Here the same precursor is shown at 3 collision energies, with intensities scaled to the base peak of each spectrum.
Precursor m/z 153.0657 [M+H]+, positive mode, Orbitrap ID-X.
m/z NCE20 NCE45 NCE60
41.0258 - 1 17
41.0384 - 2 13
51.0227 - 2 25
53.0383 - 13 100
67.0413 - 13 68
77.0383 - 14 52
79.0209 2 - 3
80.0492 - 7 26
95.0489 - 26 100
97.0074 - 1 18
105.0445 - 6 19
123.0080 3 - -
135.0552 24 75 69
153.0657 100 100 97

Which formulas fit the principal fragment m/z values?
135.0552 C7H7N2O+; 105.0445 C6H5N2+; 41.0384 C3H5+
Give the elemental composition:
C7H8N2O2
Identify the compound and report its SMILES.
O=C(O)c1n[nH]c2c1CCC2
